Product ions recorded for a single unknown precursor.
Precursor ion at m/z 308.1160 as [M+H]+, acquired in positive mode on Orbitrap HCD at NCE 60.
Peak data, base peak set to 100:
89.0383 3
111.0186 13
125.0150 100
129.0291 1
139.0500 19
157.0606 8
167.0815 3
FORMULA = C15H18ClN3O2
SMILES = CCOc1nn(CC)cc1C(=O)NCc1ccc(Cl)cc1
